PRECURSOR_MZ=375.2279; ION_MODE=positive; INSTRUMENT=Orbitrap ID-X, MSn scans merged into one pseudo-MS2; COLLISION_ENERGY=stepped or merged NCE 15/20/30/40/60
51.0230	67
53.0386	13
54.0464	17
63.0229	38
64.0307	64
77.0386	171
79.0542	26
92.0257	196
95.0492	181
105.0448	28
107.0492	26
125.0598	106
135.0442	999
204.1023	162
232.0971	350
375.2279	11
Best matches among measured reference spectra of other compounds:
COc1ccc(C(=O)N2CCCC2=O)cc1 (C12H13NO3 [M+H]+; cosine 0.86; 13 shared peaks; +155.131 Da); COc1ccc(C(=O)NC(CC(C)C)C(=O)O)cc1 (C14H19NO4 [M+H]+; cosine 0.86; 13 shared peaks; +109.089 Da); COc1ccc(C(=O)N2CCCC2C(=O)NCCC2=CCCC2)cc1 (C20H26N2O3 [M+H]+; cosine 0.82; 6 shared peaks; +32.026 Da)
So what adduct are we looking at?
[M+H]+
Identify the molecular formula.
C21H30N2O4
Major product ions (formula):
232.0971 C13H14NO3+, 135.0442 C8H7O2+, 95.0492 C6H7O+, 92.0257 C6H4O+, 77.0386 C6H5+
Which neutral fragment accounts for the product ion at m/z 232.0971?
C8H17NO
Which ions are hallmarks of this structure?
135.0442 = methylenedioxybenzyl or methoxybenzoyl; 77.0386 = phenyl
Sum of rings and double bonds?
8
Deduced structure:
COc1ccc(C(=O)N2CCCC2C(=O)NCC2CCOC2C(C)C)cc1
